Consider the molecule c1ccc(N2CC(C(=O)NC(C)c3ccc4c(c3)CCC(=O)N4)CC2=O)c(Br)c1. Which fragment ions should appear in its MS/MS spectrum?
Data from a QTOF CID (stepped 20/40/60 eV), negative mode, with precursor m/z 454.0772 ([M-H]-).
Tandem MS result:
mass=97.0170, height=7 = C4H3NO2-
mass=98.0251, height=6 = C4H4NO2-
mass=146.0607, height=10 = C9H8NO-
mass=243.1092, height=8
mass=253.0971, height=10 = C15H13N2O2-
mass=253.1017, height=3
mass=271.1083, height=100 = C15H15N2O3-
mass=271.1167, height=35
